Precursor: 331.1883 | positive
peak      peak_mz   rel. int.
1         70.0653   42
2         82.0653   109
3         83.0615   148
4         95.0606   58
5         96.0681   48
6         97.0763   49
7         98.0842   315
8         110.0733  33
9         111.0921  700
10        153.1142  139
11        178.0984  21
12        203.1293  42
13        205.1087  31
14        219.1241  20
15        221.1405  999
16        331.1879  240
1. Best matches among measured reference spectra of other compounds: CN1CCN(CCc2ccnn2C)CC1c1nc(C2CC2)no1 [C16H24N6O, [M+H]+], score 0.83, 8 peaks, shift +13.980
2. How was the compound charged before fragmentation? [M+H]+
3. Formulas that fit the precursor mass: C16H22N6O2 (+1.8 ppm), C21H24F2O (+4.5 ppm), C10H24F2N6O4 (-5.1 ppm), C15H26N2O6 (+5.9 ppm), C12H28ClFN4O3 (-7.2 ppm); 38 CHNOPSFCl formulas within 10 ppm
4. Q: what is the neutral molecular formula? C16H22N6O2
5. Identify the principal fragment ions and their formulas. 221.1405 C11H17N4O+; 153.1142 C7H13N4+; 111.0921 C6H11N2+; 98.0842 C5H10N2+; 97.0763 C5H9N2+; 95.0606 C5H7N2+; 83.0615 C4H7N2+; 82.0653 C5H8N+
6. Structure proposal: n1c(CN2CCN(Cc3noc(C4CC4)n3)CC2)noc1C1CC1
7. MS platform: Bruker timsTOF Pro 2
8. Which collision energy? 20/40/60 eV combined
9. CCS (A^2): 185.2
